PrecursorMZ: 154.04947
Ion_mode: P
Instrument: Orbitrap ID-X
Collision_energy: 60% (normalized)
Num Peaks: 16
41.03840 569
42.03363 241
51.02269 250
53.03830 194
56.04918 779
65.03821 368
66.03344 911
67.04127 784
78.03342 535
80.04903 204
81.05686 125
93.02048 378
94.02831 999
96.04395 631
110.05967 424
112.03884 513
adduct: [M+H]+
neutral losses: CO2 (carbon dioxide) to 110.05967
formula: C7H7NO3
smiles: Cn1c(C(=O)O)cccc1=O
